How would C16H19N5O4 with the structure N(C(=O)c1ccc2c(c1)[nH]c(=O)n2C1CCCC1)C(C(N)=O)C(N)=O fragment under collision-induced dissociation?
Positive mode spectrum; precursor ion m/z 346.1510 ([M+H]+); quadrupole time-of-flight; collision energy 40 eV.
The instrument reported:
|m/e|I(rel)|
|-----|-----|
|244.035|34|
|233.068|20|
|229.096|10|
|217.069|2|
|200.045|2|
|190.061|2|
|188.046|13|
|174.068|3|
|173.059|3|
|172.052|3|
|161.035|100|
|133.040|15|
|105.046|3|
CCS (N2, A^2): 191.0
